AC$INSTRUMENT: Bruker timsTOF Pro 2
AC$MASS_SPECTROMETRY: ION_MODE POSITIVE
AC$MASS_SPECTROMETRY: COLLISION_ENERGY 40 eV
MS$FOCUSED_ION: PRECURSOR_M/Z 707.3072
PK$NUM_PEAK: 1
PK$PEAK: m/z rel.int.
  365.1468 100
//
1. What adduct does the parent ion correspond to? [2M+Na]+
2. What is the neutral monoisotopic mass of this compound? 342.1580
3. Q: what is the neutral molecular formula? C19H22N2O4
